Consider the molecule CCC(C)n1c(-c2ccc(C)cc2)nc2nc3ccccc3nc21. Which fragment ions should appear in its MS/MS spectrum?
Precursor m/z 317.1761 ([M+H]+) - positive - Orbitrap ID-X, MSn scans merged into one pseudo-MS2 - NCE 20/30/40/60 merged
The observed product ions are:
s (> 30 %)	144.056, 261.113 [C16H13N4+]
m (5–30 %)	117.045, 118.065, 167.086, 317.176 [C20H21N4+]
w (≤ 5 %)	65.038, 90.034, 91.054 [C7H7+]
